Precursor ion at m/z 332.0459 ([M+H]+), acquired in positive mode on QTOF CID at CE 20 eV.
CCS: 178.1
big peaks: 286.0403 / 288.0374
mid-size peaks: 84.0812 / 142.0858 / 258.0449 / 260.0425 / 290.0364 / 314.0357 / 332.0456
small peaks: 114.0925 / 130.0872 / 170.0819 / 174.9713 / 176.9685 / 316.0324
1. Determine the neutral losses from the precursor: H2O (water) to 314.0357; CH2O2 (formic acid (or H2O + CO)) to 286.0403
2. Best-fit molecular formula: C14H15Cl2NO4
3. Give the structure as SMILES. O=C(O)C1CCCCN1C(=O)COc1cc(Cl)cc(Cl)c1
4. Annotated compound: 1-[2-(3,5-dichlorophenoxy)acetyl]piperidine-2-carboxylic acid
